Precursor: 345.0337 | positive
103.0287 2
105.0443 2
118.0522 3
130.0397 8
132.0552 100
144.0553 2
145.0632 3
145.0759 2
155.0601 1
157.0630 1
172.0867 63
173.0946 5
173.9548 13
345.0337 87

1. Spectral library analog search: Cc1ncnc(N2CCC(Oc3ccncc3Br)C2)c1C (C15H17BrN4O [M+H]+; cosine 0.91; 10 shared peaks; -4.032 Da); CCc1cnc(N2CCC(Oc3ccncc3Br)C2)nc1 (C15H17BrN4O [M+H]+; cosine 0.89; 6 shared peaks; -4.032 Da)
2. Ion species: [M+H]+
3. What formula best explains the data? C15H13BrN4O
4. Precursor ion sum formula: C15H14BrN4O+
5. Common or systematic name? 4-{3-[(3-bromopyridin-4-yl)oxy]pyrrolidin-1-yl}pyridine-2-carbonitrile
6. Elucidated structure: N#Cc1cc(N2CCC(Oc3ccncc3Br)C2)ccn1
7. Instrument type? Orbitrap ID-X
8. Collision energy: stepped or merged NCE 20/45/60
